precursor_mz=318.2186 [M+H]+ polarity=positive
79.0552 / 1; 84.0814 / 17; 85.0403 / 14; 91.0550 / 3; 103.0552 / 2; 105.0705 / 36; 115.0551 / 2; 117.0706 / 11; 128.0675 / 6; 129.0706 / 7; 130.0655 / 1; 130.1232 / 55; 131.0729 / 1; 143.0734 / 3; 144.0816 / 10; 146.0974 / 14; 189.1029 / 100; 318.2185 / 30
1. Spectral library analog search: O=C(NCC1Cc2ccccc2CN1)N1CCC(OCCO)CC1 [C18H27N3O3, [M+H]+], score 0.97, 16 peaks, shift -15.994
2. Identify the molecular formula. C18H27N3O2
3. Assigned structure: CCOC1CCN(C(=O)NCC2Cc3ccccc3CN2)CC1
4. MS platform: Bruker timsTOF Pro 2
5. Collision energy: 20/40/60 eV combined
6. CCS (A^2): 182.0
